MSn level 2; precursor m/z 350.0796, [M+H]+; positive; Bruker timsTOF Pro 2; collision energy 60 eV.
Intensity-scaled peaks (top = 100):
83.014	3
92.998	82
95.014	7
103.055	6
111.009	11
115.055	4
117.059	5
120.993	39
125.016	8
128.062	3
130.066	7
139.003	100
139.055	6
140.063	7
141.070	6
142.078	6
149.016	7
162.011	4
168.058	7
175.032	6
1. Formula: C17H16ClNO5
2. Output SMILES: O1CC(C)N(C(=O)c2cc(C(=O)O)co2)CC1c1cccc(Cl)c1
3. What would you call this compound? 5-[2-(3-chlorophenyl)-5-methylmorpholine-4-carbonyl]furan-3-carboxylic acid
